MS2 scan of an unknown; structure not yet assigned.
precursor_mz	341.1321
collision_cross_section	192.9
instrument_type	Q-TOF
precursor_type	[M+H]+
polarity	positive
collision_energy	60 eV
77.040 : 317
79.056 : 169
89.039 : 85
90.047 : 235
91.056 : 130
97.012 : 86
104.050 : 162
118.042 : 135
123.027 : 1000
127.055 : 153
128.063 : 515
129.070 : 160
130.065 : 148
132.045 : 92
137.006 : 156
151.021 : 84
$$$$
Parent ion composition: C19H21N2O2S+. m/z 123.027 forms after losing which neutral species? C12H14N2O2. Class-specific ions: 91.056 = benzyl/tropylium; 77.040 = phenyl. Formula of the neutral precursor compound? C19H20N2O2S. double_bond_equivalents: 11. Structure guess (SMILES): c1cc(C(=O)NC2CC2)ccc1CNC(=O)c1sccc1C1CC1.
